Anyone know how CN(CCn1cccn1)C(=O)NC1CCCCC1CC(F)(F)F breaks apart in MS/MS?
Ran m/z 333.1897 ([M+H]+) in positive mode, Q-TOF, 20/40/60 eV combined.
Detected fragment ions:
95.0610 (3), 101.0717 (51), 126.1034 (100), 152.0826 (2), 265.1531 (65), 333.1904 (10)
CCS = 173.3
